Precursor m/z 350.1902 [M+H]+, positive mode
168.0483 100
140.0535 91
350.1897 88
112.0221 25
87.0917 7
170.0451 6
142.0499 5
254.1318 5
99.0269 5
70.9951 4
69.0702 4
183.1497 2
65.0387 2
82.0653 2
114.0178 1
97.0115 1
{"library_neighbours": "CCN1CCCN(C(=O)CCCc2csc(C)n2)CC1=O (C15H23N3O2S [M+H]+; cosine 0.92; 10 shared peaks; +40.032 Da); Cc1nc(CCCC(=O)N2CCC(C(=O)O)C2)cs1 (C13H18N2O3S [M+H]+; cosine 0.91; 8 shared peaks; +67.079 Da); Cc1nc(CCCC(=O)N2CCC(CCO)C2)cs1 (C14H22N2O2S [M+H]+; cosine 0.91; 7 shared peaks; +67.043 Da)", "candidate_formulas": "C18H27N3O2S (+1.5 ppm), C15H25F2N3O4 (+4.6 ppm), C10H26ClF2N7O2 (+7.1 ppm), C14H23N9S (+9.2 ppm); 38 CHNOPSFCl formulas within 10 ppm", "formula": "C18H27N3O2S", "rdbe": "7", "smiles": "Cc1nc(CCCC(=O)N2CCN(C(=O)C3CCCC3)CC2)cs1", "instrument": "Bruker timsTOF Pro 2", "collision_energy": "stepped 20/40/60 eV", "ccs": "186.7"}
